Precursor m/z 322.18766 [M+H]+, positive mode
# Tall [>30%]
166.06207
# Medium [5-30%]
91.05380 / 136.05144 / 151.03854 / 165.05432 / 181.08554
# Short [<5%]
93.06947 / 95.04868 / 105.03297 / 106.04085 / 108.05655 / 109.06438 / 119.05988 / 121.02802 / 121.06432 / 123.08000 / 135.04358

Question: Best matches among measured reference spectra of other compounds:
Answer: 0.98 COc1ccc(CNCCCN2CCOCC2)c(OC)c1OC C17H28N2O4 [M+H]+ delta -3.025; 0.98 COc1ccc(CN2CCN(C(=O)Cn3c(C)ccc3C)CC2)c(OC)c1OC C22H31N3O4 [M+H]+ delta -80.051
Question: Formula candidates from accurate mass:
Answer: C15H23N5O3 (+0.9 ppm), C12H24FN5O4 (-2.6 ppm), C10H24ClN9O (+3.6 ppm), C14H28ClN3O3 (-4.8 ppm), C10H23F4N5O2 (+5.0 ppm); 9 CHNOPSFCl formulas within 5 ppm
Question: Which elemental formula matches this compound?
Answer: C15H23N5O3
Question: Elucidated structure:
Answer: CCCCn1nnnc1NCc1ccc(OC)c(OC)c1OC
Question: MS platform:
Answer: Orbitrap ID-X
Question: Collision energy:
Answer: 60% (normalized)
